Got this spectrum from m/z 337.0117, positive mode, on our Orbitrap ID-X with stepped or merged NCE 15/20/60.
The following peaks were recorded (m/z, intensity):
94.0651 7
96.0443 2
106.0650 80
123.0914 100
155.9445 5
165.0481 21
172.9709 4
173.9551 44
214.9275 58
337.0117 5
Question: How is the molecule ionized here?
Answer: [M+H]+
Question: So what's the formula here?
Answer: C13H13BrN4S
Question: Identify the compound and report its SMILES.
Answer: SC(=NCCc1ccccn1)Nc1ccc(Br)cn1
